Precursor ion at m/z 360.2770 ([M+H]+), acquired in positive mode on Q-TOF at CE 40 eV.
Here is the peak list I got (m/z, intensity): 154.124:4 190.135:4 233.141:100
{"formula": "C20H33N5O", "fragments": "233.141 C12H17N4O+; 190.135 C11H16N3+; 154.124 C9H16NO+", "name": "N-[1-(6-ethylpyrimidin-4-yl)piperidin-4-yl]-2-(propan-2-yl)piperidine-1-carboxamide", "smiles": "CCc1cc(N2CCC(NC(=O)N3CCCCC3C(C)C)CC2)ncn1"}
